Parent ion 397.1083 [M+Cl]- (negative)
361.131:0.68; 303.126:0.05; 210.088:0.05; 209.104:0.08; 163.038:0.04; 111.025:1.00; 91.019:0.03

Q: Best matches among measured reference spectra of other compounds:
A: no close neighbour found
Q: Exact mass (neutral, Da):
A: 362.1390
Q: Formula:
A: C17H19FN4O4
Q: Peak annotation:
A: 361.131 C17H18FN4O4-, 303.126 C15H16FN4O2-, 209.104 C9H13N4O2-, 111.025 C6H4FO-
Q: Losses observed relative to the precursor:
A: ClH (hydrogen chloride) to 361.131
Q: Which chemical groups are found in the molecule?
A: amide; benzene ring; morpholine; aryl fluoride
Q: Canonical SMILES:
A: Cn1ncc(NC(=O)COc2ccc(F)cc2)c(N2CCOCC2)c1=O
Q: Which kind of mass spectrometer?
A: Orbitrap ID-X, MSn scans merged into one pseudo-MS2
Q: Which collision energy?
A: merged NCE 15/20/40/60
